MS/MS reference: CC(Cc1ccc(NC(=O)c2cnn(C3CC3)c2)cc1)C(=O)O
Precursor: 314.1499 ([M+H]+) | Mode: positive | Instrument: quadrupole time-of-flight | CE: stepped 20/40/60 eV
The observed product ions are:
mass_to_charge: [95.0247, 135.0561, 240.1142, 268.1452, 296.1398, 314.1505]
abundance: [12, 100, 57, 12, 10, 19]
